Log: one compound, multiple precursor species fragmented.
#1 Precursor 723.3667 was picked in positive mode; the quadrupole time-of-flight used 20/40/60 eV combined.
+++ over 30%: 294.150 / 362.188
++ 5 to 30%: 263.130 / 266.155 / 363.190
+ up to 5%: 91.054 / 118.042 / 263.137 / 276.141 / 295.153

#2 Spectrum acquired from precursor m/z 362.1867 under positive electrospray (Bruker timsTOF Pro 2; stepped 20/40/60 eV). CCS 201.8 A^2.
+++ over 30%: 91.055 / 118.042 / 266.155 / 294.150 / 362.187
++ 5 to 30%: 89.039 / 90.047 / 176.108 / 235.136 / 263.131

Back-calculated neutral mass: 361.1797 from 723.3667 as [2M+H]+, 361.1794 from 362.1867 as [M+H]+.
1. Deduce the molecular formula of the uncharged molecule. C22H23N3O2
2. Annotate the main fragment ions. from the [2M+H]+ precursor, 362.188 C22H24N3O2+; 294.150 C19H20NO2+; 276.141 C19H18NO+; 266.155 C18H20NO+
3. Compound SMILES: O=C(c1ccc(Cn2ccnc2)cc1)N1CCC(CO)(c2ccccc2)C1
4. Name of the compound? (1-{4-[(1H-imidazol-1-yl)methyl]benzoyl}-3-phenylpyrrolidin-3-yl)methanol
